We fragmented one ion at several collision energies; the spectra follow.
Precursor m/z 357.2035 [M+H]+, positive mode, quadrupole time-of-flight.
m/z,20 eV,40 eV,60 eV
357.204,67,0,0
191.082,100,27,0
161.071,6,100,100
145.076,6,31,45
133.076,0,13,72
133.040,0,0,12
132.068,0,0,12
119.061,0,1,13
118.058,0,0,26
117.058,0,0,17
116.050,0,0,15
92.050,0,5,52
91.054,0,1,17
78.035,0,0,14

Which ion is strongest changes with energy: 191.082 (C10H11N2O2+) at the low end, 161.071 (C9H9N2O+) at the high end.
Which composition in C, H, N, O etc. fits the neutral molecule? C18H24N6O2
Give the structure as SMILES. Cc1cc(N2CCN(C(=O)c3cccnc3N3CCOCC3)CC2)n[nH]1
